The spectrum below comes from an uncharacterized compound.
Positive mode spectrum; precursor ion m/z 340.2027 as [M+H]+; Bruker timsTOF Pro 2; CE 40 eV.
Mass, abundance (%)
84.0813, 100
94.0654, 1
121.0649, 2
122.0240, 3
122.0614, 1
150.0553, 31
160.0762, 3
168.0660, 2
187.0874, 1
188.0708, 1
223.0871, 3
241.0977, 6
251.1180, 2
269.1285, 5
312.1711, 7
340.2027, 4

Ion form [M+H]+; neutral M computed as 340.2027 - 1.0073 = 339.1954.
The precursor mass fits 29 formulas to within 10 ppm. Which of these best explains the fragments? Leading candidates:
C17H26FN3O3 -1.2 ppm, 85%
C20H25N3O2 +2.2 ppm, 98%
C18H30NO3P -2.7 ppm, 84%
C19H30ClNO2 -3.2 ppm, 81%
C17H29N3O2S -7.7 ppm, 83%
The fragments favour C20H25N3O2 (+2.2 ppm; RDBE 10).
Interpretation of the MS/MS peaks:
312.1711 C18H22N3O2+, loss of ethylene (C2H4)
269.1285 C16H17N2O2+, loss of pyrrolidine (C4H9N)
241.0977 C14H13N2O2+, loss of C6H13N
150.0553 C8H8NO2+, loss of C12H18N2
84.0813 C5H10N+, loss of C15H16N2O2
Possible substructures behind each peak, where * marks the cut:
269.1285 *CCc1cccc(NC(=O)c2coc(C3CCC3)n2)c1
241.0977 *c1cccc(NC(=O)c2coc(C3CCC3)n2)c1
150.0553 *C(=O)c1coc(C2CCC2)n1
84.0813 *CN1CCCC1
Top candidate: 2-cyclobutyl-N-{3-[2-(pyrrolidin-1-yl)ethyl]phenyl}-1,3-oxazole-4-carboxamide, C20H25N3O2, SMILES O=C(Nc1cccc(CCN2CCCC2)c1)c1coc(C2CCC2)n1
